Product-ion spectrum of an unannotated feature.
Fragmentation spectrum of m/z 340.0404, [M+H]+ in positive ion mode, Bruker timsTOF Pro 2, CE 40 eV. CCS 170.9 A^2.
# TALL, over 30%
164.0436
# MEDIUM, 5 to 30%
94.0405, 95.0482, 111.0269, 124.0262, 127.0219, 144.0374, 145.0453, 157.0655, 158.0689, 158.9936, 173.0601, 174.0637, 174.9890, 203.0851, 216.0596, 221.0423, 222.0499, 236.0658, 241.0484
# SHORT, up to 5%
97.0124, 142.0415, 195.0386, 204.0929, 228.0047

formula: C11H12F3N3O2S2
smiles: FC(F)(F)c1nn(C)cc1NS(=O)(=O)c1cc(C)sc1C
